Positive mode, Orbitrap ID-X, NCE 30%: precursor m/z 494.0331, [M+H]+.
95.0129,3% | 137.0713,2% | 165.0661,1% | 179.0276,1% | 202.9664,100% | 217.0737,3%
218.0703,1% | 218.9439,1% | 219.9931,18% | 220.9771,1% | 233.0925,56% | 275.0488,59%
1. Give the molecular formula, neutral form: C21H17Cl2N3O5S
2. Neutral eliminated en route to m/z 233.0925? C9H5Cl2NO2S
3. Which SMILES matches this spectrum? COc1ccc(NC(=O)c2ccco2)cc1NC(=S)NC(=O)c1cc(Cl)cc(Cl)c1OC
